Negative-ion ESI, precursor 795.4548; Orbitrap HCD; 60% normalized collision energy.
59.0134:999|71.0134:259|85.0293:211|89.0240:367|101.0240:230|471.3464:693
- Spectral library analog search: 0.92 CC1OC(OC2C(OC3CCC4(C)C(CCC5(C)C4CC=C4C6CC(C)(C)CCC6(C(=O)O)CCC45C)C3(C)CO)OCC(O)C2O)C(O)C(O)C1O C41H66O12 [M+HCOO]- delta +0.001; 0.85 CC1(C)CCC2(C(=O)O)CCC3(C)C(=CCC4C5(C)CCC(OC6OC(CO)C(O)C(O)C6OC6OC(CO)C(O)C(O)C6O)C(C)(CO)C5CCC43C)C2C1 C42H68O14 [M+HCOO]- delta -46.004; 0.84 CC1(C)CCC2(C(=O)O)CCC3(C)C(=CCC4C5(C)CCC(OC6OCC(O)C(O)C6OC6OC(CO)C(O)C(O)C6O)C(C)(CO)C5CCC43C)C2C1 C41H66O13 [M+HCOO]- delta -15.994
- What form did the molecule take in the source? [M+HCOO]-
- Predicted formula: C41H66O12
- Formula, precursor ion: C42H67O14-
- Diagnostic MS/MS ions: 59.0134 = acetate or sugar cross-ring ion
- Identify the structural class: Prenol lipids / Triterpenoids
- Structural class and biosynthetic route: Terpenoids > Triterpenoids
- Substance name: Pulchinenoside A
- Translate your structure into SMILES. C1(OC2CCC3(C)C(CCC4(C)C3CCC3C5C(C(=C)C)CCC5(C(=O)O)CCC34C)C2(C)CO)OCC(O)C(O)C1OC1OC(C)C(O)C(O)C1O
- Source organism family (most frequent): Ranunculaceae
